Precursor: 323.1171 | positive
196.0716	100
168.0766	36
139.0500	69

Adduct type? [M+H]+. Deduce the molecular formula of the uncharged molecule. C14H18N4O3S. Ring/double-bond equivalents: 8. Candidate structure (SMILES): s1cccc1CCNC(=O)CNC(=O)c1cn(C)nc1OC. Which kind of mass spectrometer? Orbitrap ID-X. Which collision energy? 20% (normalized).
